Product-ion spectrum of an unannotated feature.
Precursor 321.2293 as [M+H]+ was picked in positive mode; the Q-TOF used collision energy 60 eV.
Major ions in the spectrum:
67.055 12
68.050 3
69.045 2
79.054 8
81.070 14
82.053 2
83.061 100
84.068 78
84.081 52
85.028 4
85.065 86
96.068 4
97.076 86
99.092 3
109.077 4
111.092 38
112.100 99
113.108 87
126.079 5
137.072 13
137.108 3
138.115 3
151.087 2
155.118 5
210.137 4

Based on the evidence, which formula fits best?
C17H28N4O2
Q: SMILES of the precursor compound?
CCN1CCN(C(=O)CC2CCCCO2)CC1c1nccn1C
Substance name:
1-[4-ethyl-3-(1-methyl-1H-imidazol-2-yl)piperazin-1-yl]-2-(oxan-2-yl)ethan-1-one
